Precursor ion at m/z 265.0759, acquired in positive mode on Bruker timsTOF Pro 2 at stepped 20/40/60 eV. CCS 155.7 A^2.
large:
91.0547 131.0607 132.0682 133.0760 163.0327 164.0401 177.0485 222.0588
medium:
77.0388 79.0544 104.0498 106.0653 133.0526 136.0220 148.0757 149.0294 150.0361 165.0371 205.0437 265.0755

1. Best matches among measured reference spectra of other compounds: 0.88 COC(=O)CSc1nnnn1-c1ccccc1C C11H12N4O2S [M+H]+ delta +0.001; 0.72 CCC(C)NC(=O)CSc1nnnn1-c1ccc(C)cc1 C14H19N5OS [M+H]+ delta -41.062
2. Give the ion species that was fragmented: [M+H]+
3. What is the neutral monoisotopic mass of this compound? 264.0681
4. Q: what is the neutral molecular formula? C11H12N4O2S
5. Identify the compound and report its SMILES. COC(=O)CSc1nnnn1-c1cccc(C)c1
